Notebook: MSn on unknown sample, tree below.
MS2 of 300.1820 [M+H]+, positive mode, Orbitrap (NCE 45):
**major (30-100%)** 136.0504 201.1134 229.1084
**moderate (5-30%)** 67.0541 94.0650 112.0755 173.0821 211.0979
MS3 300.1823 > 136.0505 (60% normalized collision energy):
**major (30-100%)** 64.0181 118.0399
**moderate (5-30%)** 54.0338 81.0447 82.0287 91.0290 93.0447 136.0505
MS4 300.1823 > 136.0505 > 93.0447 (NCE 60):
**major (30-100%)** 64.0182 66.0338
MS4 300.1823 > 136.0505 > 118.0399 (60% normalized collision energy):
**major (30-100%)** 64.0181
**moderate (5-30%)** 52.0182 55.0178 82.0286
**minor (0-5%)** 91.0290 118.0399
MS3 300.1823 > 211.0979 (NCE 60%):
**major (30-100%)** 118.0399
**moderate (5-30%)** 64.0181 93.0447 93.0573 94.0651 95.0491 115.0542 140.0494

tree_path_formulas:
C16H22N5O+ -(C4H11NO)-> C12H11N4+
Molecular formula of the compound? C16H21N5O
Proposed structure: c12cc[nH]c1ncnc2N1CCCC(C(=O)NCC2CC2)C1
